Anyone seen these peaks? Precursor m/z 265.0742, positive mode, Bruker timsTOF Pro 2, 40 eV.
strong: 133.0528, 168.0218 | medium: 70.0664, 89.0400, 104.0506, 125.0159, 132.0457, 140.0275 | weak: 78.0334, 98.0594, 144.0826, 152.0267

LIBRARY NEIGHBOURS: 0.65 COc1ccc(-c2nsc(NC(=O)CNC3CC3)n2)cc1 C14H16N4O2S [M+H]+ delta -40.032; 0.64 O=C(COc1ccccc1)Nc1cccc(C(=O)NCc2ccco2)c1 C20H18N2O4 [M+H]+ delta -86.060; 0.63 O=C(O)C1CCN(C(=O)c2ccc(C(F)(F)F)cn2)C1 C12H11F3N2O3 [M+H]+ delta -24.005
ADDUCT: [M+H]+
FORMULA: C13H13ClN2O2
PRECURSOR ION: C13H14ClN2O2+
DIAGNOSTIC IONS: 125.0159 = chlorobenzyl, 70.0664 = pyrrolinium (proline/pyrrolidine immonium)
SMILES: Cc1ccc(N2C(=O)C3CCCN3C2=O)cc1Cl
